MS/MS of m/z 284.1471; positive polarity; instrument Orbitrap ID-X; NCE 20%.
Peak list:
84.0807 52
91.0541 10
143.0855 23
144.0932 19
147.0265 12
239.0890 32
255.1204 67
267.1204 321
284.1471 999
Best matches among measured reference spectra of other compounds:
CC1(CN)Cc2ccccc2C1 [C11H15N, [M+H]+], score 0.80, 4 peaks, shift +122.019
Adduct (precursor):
[M+H]+
Formula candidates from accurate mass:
C12H20F3NO3 (+1.0 ppm), C18H21NS (+1.2 ppm), C8H19F2N7S (+2.7 ppm), C8H22N5O4P (-3.9 ppm), C9H22ClN5O3 (-4.6 ppm); 8 CHNOPSFCl formulas within 5 ppm
State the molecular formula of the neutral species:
C18H21NS
Parent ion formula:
C18H22NS+
Any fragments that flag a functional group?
84.0807 = tetrahydropyridinium (piperidine type)
Class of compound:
Piperidines / Phenylpiperidines
Present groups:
secondary amine, benzene ring, piperidine
Structure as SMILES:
Cc1ccc(Sc2ccccc2C2CCNCC2)cc1
What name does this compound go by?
Tedatioxetine
